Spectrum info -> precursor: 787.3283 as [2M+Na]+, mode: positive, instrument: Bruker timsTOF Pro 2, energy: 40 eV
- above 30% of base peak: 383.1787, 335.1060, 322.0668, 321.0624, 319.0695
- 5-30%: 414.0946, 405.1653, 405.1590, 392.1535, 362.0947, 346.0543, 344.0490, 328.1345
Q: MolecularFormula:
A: C22H23FN2O3
Q: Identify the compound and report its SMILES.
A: O=C(NCc1ccc2c(c1)COC2)C1CCCN(C(=O)c2ccc(F)cc2)C1
Q: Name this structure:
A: N-[(1,3-dihydro-2-benzofuran-5-yl)methyl]-1-(4-fluorobenzoyl)piperidine-3-carboxamide
